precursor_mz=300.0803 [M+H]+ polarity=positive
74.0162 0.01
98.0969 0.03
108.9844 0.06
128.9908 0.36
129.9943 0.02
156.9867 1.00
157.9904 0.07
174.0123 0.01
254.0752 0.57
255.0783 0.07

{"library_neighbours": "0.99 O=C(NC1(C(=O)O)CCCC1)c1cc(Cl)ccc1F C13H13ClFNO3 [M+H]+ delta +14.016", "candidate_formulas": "C7H14F5N3O2S (+1.1 ppm), C14H15ClFNO3 (+1.9 ppm), C11H13N3O7 (-7.8 ppm); 48 CHNOPSFCl formulas within 10 ppm", "formula": "C14H15ClFNO3", "fragments": "254.0752 C13H14ClFNO+, 156.9867 C7H3ClFO+, 128.9908 C6H3ClF+", "neutral_losses": "CH2O2 (formic acid (or H2O + CO)) to 254.0752", "groups": "carboxylic acid, amide, benzene ring, aryl fluoride, aryl chloride", "smiles": "O=C(NC1(C(=O)O)CCCCC1)c1cccc(F)c1Cl", "name": "1-(2-chloro-3-fluorobenzamido)cyclohexane-1-carboxylic acid", "instrument": "Bruker timsTOF Pro 2", "collision_energy": "stepped 20/40/60 eV", "ccs": "159.1"}
